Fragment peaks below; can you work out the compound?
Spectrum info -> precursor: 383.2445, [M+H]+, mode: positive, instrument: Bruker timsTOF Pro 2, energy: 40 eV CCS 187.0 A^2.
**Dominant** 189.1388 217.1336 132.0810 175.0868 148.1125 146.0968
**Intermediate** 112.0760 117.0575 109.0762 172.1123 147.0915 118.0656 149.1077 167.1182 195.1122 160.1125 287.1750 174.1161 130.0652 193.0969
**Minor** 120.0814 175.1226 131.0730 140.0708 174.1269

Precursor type [M+H]+; M(neutral) = 383.2445 - 1.0073 = 382.2372 Da.
There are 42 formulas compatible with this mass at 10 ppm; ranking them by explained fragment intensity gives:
C22H30N4O2 +0.9 ppm, 99%
C19H31FN4O3 -2.1 ppm, 99%
C15H27FN10O +4.9 ppm, 99%
C20H35N2O3P -3.4 ppm, 98%
C19H34N4O2S -7.9 ppm, 98%
Parsimony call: C22H30N4O2 (+0.9 ppm, RDBE 10) beats C19H31FN4O3, which covers the fragments equally but needs more heteroatom kinds.
What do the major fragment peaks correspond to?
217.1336 C13H17N2O+, loss of C9H14N2O
189.1388 C12H17N2+, loss of C10H14N2O2
175.0868 C10H11N2O+, loss of C12H20N2O
148.1125 C10H14N+, loss of C12H17N3O2
146.0968 C10H12N+, loss of C12H19N3O2
132.0810 C9H10N+, loss of C13H21N3O2
112.0760 C6H10NO+, loss of C16H21N3O
Confirmed: CCn1cc(C2OCCC2C(=O)N2CCN(C(C)C)c3ccccc3C2)cn1 (C22H30N4O2).
